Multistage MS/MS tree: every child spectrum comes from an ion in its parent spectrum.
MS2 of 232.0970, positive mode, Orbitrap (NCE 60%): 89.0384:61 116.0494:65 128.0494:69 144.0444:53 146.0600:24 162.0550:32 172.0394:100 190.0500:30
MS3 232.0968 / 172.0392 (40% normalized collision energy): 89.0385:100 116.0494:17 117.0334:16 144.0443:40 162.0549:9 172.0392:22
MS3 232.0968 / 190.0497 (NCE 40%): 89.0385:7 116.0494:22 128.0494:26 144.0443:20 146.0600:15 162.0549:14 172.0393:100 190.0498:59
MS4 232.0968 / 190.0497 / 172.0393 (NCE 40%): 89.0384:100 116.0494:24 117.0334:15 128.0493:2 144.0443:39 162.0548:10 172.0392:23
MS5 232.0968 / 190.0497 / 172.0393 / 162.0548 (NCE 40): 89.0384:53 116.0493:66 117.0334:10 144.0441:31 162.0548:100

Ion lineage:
C13H14NO3+, minus C3H8O gives C10H6NO2+
C13H14NO3+, minus C3H6 gives C10H8NO3+, minus H2O gives C10H6NO2+
Question: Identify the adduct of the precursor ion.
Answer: [M+H]+
Question: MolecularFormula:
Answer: C13H13NO3
Question: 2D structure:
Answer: CC(C)n1cc(C(=O)O)c2ccccc2c1=O
